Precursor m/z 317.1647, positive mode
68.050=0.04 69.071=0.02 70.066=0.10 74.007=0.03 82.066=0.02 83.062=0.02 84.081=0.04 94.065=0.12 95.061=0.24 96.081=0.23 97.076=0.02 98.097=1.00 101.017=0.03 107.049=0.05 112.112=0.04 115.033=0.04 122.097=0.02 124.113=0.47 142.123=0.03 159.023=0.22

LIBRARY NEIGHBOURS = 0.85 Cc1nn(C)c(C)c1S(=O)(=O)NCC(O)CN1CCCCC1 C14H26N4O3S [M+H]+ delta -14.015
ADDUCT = [M+H]+
CANDIDATE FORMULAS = C13H21F5N2O (+0.1 ppm), C13H24N4O3S (+1.6 ppm), C9H24N4O8 (-6.3 ppm), C15H25ClN2O3 (+6.5 ppm); 35 CHNOPSFCl formulas within 10 ppm
FORMULA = C13H24N4O3S
SMILES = Cc1nc(S(=O)(=O)NCC(O)CN2CCCCC2)cn1C
INSTRUMENT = Bruker timsTOF Pro 2
COLLISION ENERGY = 60 eV
CCS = 172.0
